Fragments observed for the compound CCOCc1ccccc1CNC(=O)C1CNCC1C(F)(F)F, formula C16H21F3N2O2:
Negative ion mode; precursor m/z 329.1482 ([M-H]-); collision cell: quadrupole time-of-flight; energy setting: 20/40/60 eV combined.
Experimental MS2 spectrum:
high:
92.015 [C5H2NO-],140.041,223.088,269.129 [C16H17N2O2-],289.135 [C16H18FN2O2-],289.139
mid:
96.026 [C5H3FN-],118.050,139.030,195.091 [C13H11N2-],242.117 [C13H15F3N-],242.120 [C15H16NO2-],243.115 [C14H15N2O2-],260.114 [C12H15F3N2O-],269.136,309.138
